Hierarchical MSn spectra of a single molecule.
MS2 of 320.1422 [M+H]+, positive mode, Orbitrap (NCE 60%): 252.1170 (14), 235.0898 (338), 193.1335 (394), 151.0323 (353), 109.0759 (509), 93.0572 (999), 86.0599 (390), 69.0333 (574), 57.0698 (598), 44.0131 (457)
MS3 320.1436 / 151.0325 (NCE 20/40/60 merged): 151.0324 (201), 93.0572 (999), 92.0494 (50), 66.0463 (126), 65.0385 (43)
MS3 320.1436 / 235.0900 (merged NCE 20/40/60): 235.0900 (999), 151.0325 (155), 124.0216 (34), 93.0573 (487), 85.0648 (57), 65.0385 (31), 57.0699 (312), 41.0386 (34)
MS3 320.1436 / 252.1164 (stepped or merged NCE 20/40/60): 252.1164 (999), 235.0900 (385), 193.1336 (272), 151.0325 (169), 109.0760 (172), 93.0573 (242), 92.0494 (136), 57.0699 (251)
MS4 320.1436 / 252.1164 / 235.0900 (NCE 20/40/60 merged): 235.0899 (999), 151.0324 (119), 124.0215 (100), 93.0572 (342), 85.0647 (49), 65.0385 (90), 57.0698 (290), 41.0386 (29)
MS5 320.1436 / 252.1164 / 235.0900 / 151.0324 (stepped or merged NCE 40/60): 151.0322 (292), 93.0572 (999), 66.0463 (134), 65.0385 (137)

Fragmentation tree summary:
C16H22N3O2S+, minus C9H15NO2 gives C7H7N2S+
C16H22N3O2S+, minus C4H7NO gives C12H15N2OS+
C16H22N3O2S+, minus C4H4O gives C12H18N3OS+, minus H3N gives C12H15N2OS+, minus C5H8O gives C7H7N2S+
Formula	C16H21N3O2S
Smiles	CC(C)CC(=O)Nc1ccc(NC(=S)NC(=O)C2CC2)cc1
